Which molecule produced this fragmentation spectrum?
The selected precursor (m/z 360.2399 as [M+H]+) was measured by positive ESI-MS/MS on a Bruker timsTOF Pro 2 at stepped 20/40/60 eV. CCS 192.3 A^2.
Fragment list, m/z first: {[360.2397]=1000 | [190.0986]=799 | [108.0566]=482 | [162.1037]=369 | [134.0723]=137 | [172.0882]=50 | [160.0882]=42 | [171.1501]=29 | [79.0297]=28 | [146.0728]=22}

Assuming [M+H]+, what neutral mass results? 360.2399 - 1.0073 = 359.2326 Da.
For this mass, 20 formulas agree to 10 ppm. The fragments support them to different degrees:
C19H29N5O2 +1.4 ppm, 100%
C16H30FN5O3 -1.8 ppm, 100%
C17H34N3O3P -3.2 ppm, 100%
C14H30ClN9 +3.8 ppm, 99%
Both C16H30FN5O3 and C19H29N5O2 rationalize the MS/MS pattern to the same extent, and the correct formula is C19H29N5O2 (+1.4 ppm, RDBE 8).
Fragment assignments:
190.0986 C10H12N3O+, loss of C9H18N2O
172.0882 C10H10N3+, loss of C9H20N2O2
162.1037 C9H12N3+, loss of C10H18N2O2
160.0882 C9H10N3+, loss of C10H20N2O2
134.0723 C7H8N3+, loss of C12H22N2O2
108.0566 C5H6N3+, loss of C14H24N2O2
Each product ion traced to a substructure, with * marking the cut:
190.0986 *C(=O)C1CCN(c2cnccn2)CC1
162.1037 *C1CCN(c2cnccn2)CC1
160.0882 *C1CCN(c2cnccn2)CC1
The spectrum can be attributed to 3-methyl-1-(2-methylpropyl)-4-[1-(pyrazin-2-yl)piperidine-4-carbonyl]piperazin-2-one, C19H29N5O2, CC(C)CN1CCN(C(=O)C2CCN(c3cnccn3)CC2)C(C)C1=O.
Isomeric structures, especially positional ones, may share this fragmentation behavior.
